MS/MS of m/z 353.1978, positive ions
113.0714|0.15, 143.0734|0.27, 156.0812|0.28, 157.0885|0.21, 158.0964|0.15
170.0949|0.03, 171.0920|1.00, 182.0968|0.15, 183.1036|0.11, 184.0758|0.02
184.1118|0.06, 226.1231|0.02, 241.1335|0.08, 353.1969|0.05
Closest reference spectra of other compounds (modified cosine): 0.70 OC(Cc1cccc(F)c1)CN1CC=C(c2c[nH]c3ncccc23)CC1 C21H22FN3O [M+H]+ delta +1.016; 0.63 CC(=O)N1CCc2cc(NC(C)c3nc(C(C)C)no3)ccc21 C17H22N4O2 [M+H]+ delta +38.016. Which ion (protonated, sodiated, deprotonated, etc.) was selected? [M+H]+. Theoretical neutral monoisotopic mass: 352.1899. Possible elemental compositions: C12H26ClFN8O (+0.9 ppm), C20H24N4O2 (+1.7 ppm), C12H25F5N4O2 (+2.1 ppm), C25H24N2 (-9.7 ppm); 42 CHNOPSFCl formulas within 10 ppm. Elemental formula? C20H24N4O2. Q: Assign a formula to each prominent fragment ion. 171.0920 C11H11N2+; 157.0885 C11H11N+; 156.0812 C11H10N+; 143.0734 C10H9N+; 113.0714 C5H9N2O+. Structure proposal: CCn1cc(OC2COCC2NCc2ccc3nc(C)ccc3c2)cn1. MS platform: Bruker timsTOF Pro 2. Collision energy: 40 eV. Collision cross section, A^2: 186.6.
